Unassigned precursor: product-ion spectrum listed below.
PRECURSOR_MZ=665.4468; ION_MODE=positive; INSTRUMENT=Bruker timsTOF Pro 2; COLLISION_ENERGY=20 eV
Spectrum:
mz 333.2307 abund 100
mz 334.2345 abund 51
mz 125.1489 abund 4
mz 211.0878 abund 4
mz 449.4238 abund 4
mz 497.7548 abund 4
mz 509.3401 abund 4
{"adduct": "[2M+H]+", "formula": "C18H28N4O2", "groups": "amide, secondary amine, piperidine, pyrrolidine, imidazole", "smiles": "Cn1ccnc1CC1CCN(C(=O)C23CCOCC2CNC3)CC1"}
